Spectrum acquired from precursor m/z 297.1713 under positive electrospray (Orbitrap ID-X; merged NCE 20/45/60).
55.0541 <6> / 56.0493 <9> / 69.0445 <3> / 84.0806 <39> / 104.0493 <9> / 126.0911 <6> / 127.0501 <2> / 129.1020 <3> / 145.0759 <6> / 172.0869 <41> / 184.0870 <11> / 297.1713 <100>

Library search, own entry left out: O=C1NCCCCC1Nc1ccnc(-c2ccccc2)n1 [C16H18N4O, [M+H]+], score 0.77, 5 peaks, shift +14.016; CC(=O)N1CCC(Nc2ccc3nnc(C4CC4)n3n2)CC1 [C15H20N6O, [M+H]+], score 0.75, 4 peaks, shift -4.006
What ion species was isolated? [M+H]+
Monoisotopic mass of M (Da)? 296.1637
Determine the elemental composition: C17H20N4O
Exercise: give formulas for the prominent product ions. 184.0870 C11H10N3+; 172.0869 C10H10N3+; 84.0806 C5H10N+
Which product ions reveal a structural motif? 84.0806 = tetrahydropyridinium (piperidine type)
2D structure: n1cnc(-c2ccccc2)cc1NC1CCN(C(C)=O)CC1
